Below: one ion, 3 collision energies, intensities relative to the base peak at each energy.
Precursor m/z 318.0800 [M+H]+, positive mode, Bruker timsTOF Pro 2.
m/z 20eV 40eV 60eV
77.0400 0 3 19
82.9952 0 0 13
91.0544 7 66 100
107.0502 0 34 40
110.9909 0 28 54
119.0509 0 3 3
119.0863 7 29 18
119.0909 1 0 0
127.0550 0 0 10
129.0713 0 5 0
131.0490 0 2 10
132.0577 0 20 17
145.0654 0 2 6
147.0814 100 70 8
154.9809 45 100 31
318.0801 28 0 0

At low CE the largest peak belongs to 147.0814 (C10H11O+); by high CE, 91.0544 (C7H7+) is largest.
Question: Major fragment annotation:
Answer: 154.9809 C6H3O3S+; 147.0814 C10H11O+; 132.0577 C9H8O+; 131.0490 C9H7O+; 119.0863 C9H11+; 110.9909 C5H3OS+; 107.0502 C7H7O+; 91.0544 C7H7+
Question: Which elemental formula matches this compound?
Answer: C16H15NO4S
Question: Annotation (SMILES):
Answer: O=C(O)c1ccc(C(=O)NCC2CCOc3ccccc32)s1
Question: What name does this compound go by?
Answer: 5-{[(3,4-dihydro-2H-1-benzopyran-4-yl)methyl]carbamoyl}thiophene-2-carboxylic acid
